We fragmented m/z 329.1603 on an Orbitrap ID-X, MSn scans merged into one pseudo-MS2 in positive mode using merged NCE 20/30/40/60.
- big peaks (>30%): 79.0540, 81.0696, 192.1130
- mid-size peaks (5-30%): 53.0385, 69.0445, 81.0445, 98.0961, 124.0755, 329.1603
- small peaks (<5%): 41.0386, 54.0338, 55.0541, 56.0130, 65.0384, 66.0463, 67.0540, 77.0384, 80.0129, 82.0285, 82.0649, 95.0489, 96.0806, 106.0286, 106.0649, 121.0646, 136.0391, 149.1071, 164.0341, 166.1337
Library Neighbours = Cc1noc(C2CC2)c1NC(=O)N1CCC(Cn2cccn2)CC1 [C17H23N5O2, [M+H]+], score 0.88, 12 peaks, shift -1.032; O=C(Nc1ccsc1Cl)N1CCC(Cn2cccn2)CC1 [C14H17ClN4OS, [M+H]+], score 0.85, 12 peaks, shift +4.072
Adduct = [M+H]+
Candidate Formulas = C17H20N4O3 (-1.6 ppm), C10H17FN10O2 (+3.1 ppm), C17H23ClF2N2 (+3.8 ppm); 23 CHNOPSFCl formulas within 5 ppm
Formula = C17H20N4O3
Rdbe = 10
Smiles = O=C(Nc1ccc2c(c1)OCO2)N1CCC(Cn2cccn2)CC1
